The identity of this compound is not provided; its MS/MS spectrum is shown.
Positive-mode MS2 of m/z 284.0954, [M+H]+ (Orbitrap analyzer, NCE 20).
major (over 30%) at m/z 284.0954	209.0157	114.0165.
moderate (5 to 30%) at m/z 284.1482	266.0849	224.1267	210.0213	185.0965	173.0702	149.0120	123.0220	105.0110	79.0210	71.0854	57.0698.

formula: C13H17NO4S
groups: carboxylic acid; sulfonamide; benzene ring
smiles: O=C(O)c1cccc(CCNS(=O)(=O)CC2CC2)c1
